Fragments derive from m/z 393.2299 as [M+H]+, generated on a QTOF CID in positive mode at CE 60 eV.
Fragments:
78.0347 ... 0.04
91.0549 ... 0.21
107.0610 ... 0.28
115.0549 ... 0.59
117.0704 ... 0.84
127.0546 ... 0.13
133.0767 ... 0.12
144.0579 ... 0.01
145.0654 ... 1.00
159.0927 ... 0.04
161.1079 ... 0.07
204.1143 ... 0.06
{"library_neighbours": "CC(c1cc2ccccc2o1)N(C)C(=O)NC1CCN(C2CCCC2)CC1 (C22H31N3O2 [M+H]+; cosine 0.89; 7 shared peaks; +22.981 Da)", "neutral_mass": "392.2212", "formula": "C23H28N4O2", "precursor_ion": "C23H29N4O2+", "fragments": "145.0654 C10H9O+; 117.0704 C9H9+; 115.0549 C9H7+", "rdbe": "12", "smiles": "CCN(C(=O)NC1CCN(c2ccccn2)CC1)C(C)c1cc2ccccc2o1"}
